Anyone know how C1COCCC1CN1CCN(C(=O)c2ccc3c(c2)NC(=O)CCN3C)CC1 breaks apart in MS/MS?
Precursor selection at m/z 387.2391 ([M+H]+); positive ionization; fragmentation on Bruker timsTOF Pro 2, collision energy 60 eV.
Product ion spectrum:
[92.050,9] C6H6N+, [106.066,8] C7H8N+, [118.053,3] C7H6N2+, [119.061,3] C7H7N2+, [121.077,15] C7H9N2+, [132.069,7] C8H8N2+, [133.078,72] C8H9N2+, [147.056,6] C8H7N2O+, [147.093,14] C9H11N2+, [148.076,5] C9H10NO+, [175.088,18] C10H11N2O+, [203.082,100] C11H11N2O2+
